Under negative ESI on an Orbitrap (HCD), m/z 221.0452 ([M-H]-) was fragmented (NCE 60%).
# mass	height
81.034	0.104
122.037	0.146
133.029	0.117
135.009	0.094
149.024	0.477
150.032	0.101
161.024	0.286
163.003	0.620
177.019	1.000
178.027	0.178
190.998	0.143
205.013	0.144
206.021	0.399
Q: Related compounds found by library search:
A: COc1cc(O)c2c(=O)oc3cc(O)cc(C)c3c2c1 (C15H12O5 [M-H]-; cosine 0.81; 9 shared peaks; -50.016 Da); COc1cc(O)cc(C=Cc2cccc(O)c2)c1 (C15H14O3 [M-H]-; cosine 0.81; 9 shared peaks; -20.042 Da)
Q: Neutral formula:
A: C11H10O5
Q: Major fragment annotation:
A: 206.021 C10H6O5-; 205.013 C10H5O5-; 190.998 C9H3O5-; 178.027 C9H6O4-; 177.019 C9H5O4-; 163.003 C8H3O4-; 161.024 C9H5O3-; 149.024 C8H5O3-
Q: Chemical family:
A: Phenylpropanoids and polyketides / Isocoumarins and derivatives
Q: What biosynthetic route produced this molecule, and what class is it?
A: Shikimates and Phenylpropanoids > Coumarins > Isocoumarins
Q: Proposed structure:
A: COc1c(O)cc2cc(C)oc(=O)c2c1O
Q: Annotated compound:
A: Reticulol
